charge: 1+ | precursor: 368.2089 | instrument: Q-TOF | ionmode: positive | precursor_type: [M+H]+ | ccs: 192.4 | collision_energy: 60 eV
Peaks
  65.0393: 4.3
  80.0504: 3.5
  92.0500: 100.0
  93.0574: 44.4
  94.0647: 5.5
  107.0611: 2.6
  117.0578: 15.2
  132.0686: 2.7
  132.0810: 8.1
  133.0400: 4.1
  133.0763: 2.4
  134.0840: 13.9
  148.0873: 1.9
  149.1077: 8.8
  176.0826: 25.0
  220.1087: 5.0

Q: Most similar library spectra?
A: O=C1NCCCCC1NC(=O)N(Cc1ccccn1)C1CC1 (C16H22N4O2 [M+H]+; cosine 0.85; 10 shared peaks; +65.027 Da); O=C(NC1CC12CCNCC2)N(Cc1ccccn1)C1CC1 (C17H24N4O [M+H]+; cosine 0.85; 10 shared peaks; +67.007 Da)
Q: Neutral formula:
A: C20H25N5O2
Q: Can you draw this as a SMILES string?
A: O=C(NCc1ccnc(N2CCOCC2)c1)N(Cc1ccccn1)C1CC1
Q: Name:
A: 1-cyclopropyl-3-{[2-(morpholin-4-yl)pyridin-4-yl]methyl}-1-[(pyridin-2-yl)methyl]urea
